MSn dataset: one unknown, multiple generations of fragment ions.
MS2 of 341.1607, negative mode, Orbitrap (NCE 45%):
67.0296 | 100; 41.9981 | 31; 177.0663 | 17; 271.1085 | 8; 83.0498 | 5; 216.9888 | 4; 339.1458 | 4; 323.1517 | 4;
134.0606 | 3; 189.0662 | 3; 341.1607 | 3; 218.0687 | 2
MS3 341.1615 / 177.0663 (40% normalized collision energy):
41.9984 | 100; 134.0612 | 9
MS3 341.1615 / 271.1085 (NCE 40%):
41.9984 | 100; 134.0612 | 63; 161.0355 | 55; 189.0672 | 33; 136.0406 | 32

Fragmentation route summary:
C18H21N4O3-, minus C9H12N2O gives C9H9N2O2-
{"adduct": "[M-H]-", "formula": "C18H22N4O3", "name": "rac-N-[(1R,2R)-2-hydroxy-4-[(1H-pyrazol-1-yl)methyl]cyclopentyl]-2H,3H,4H-pyrano[2,3-b]pyridine-6-carboxamide", "smiles": "c12cc(C(=O)NC3CC(Cn4cccn4)CC3O)cnc1OCCC2"}
